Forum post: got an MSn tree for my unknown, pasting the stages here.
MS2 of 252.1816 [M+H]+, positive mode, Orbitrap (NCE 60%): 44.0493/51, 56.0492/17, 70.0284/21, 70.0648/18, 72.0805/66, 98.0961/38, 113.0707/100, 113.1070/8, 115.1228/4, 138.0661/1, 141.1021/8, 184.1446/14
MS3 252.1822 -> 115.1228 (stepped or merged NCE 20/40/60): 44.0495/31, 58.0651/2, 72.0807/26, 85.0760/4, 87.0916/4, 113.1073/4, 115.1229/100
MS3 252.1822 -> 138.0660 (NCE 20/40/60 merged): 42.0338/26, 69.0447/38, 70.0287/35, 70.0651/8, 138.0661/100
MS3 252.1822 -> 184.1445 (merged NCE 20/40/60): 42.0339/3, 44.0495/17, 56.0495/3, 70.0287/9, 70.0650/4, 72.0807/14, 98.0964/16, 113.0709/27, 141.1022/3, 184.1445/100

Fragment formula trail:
C12H22N5O+ -(C6H7N3O)-> C6H15N2+
C12H22N5O+ -(C6H14N2)-> C6H8N3O+
C12H22N5O+ -(C3H4N2)-> C9H18N3O+
1. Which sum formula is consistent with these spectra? C12H21N5O
2. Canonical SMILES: CCN1CCN(C(=O)NCCn2ccnc2)CC1
